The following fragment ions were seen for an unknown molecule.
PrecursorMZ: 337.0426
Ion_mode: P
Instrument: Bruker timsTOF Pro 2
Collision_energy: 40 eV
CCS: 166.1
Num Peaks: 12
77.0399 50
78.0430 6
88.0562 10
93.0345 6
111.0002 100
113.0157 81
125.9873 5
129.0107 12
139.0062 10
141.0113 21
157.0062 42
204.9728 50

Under [M+H]+, neutral M equals 337.0426 - 1.0073 = 336.0353 Da.
The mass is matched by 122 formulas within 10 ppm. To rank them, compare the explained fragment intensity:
C11H12ClF2N4O2P -0.4 ppm, 100%
C10H8ClF3N6O2 +1.2 ppm, 100%
C9H8F3N6O3P +1.7 ppm, 100%
C12H14ClFN2O4S +1.9 ppm, 100%
C10H13FN4O4S2 -2.7 ppm, 100%
Product-ion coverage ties C12H14ClFN2O4S with C10H8ClF3N6O2; formula assigned as C12H14ClFN2O4S (+1.9 ppm, RDBE 6).
Taking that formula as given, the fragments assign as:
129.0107 C6H6ClO+, loss of C6H9FN2O3S
113.0157 C6H6Cl+, loss of C6H9FN2O4S
111.0002 C6H4Cl+, loss of C6H11FN2O4S
88.0562 C4H7FN+, loss of C8H8ClNO4S
Structure: COc1ccc(Cl)cc1S(=O)(=O)N1CC(F)CC1C(N)=O (C12H14ClFN2O4S).
